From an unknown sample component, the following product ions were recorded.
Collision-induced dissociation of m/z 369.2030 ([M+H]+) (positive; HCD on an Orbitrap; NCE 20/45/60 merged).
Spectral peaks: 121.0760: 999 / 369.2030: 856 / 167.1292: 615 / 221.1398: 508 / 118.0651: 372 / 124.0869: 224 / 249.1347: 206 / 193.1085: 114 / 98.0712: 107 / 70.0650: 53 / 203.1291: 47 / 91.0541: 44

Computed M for [M+H]+: 369.2030 - 1.0073 = 368.1957
30 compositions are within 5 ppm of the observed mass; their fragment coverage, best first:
C19H24N6O2 -1.0 ppm, 100%
C16H25FN6O3 -4.1 ppm, 100%
C14H25ClN10 +1.4 ppm, 94%
C10H26FN10O2P -1.3 ppm, 85%
C14H24F4N6O +2.6 ppm, 62%
Result: C19H24N6O2 (-1.0 ppm, RDBE 11). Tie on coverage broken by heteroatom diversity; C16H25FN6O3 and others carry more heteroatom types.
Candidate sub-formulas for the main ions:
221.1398 C11H17N4O+, loss of C8H8N2O
167.1292 C8H15N4+, loss of C11H10N2O2
124.0869 C6H10N3+, loss of C13H15N3O2
121.0760 C7H9N2+, loss of C12H16N4O2
118.0651 C8H8N+, loss of C11H17N5O2
Solution: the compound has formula C19H24N6O2 and SMILES CN1C(=O)CC(C(=O)N2CCN(c3nccn3C)CC2)C1c1cccnc1.
